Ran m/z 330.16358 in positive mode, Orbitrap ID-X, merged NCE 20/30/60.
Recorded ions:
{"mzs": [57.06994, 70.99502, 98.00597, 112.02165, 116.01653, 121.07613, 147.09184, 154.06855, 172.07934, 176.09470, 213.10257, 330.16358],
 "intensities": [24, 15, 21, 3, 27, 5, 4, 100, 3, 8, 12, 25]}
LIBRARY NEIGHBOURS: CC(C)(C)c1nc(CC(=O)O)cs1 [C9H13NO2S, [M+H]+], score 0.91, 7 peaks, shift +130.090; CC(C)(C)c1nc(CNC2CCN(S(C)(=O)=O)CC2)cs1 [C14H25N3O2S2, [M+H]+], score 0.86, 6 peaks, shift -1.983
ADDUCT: [M+H]+
CANDIDATE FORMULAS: C18H23N3OS (+0.4 ppm), C8H21F2N9OS (+1.6 ppm), C16H25FNO3P (+2.1 ppm), C15H21F2N3O3 (+3.7 ppm); 18 CHNOPSFCl formulas within 5 ppm
FORMULA: C18H23N3OS
SMILES: CC(C)(C)c1nc(CNc2ccc3c(c2)CCCC(=O)N3)cs1
